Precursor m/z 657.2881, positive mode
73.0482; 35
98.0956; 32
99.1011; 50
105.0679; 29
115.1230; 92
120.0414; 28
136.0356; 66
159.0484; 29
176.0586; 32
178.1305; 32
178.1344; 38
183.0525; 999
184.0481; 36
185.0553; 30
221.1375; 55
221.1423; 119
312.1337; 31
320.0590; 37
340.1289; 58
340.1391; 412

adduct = [2M+Na]+
formula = C15H19N5O3
smiles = C1C(C)OC(CO)CN1C(=O)c1cn(Cc2ccccn2)nn1
name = (6-methyl-4-{1-[(pyridin-2-yl)methyl]-1H-1,2,3-triazole-4-carbonyl}morpholin-2-yl)methanol
instrument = Bruker timsTOF Pro 2
collision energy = 60 eV
ccs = 267.4
